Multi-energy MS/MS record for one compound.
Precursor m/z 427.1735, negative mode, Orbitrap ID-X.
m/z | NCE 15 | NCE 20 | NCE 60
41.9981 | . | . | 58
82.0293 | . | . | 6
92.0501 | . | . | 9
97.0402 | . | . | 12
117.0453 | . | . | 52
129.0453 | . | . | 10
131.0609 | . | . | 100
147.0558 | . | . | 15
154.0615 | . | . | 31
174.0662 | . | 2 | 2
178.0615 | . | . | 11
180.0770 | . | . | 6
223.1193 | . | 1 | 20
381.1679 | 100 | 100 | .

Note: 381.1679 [C19H21N6O3-] is the top peak at low CE, replaced by 131.0609 [C8H7N2-] once the energy is high.
Adduct: [M+HCOO]-
Fragments: 381.1679 C19H21N6O3-; 223.1193 C10H15N4O2-; 178.0615 C8H8N3O2-; 154.0615 C6H8N3O2-; 131.0609 C8H7N2-; 129.0453 C8H5N2-; 117.0453 C7H5N2-; 97.0402 C4H5N2O-
Formula: C19H22N6O3
Smiles: Cn1c(N2CCC(NC(=O)Cn3cnc4ccccc43)C2)cc(=O)n(C)c1=O
